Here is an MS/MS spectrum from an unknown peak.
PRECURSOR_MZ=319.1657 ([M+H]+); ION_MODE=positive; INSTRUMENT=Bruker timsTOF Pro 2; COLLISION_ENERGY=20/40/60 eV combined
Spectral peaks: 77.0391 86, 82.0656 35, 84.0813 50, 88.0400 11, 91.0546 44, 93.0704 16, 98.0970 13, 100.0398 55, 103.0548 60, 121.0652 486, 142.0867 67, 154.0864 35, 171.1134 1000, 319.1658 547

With [M+H]+ as the ion type, we get M = 319.1657 - 1.0073 = 318.1584.
Accurate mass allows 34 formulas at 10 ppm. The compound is C17H22N2O4 (+1.5 ppm, 8 rings plus double bonds).
Explained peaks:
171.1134 C8H15N2O2+, loss of C9H8O2
142.0867 C7H12NO2+, loss of C10H11NO2
121.0652 C8H9O+, loss of C9H14N2O3
103.0548 C8H7+, loss of C9H16N2O4
77.0391 C6H5+, loss of C11H18N2O4; phenyl
Top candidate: 3-({1-[2-(3-hydroxy-4-methylphenyl)acetyl]pyrrolidin-3-yl}methyl)-1,3-oxazolidin-2-one, C17H22N2O4, SMILES Cc1ccc(CC(=O)N2CCC(CN3CCOC3=O)C2)cc1O
